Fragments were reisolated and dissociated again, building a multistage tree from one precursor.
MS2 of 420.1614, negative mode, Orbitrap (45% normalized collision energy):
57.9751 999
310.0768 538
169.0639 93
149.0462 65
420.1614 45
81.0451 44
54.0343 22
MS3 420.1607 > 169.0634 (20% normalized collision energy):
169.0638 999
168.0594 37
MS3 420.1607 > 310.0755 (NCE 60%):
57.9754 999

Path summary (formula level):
C21H22N7OS- -(C6H10N2)-> C15H12N5OS-
adduct	[M-H]-
formula	C21H23N7OS
smiles	c1cnn(C)c1C(=O)Nc1c(-c2cccc(C)c2)nc2sc(N3CCCCC3)nn12
